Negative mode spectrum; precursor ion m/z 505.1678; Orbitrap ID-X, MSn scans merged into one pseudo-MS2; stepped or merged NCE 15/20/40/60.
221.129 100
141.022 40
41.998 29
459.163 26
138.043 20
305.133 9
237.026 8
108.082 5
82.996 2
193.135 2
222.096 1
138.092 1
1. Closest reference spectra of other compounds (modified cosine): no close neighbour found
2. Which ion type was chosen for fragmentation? [M+HCOO]-
3. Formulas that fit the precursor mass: C23H29ClN4O2S (-0.8 ppm), C16H31ClF5N2O3P (+3.3 ppm), C21H28N6O2S2 (-4.2 ppm); 132 CHNOPSFCl formulas within 5 ppm
4. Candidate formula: C23H29ClN4O2S
5. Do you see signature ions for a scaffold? 41.998 = cyanate
6. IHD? 11
7. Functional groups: amide, pyridine, thiophene, aryl chloride
8. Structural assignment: Cc1ncc(Cl)cc1NCc1ccc(C(=O)NC(CC2CCCC2)C(=O)NC2CC2)s1
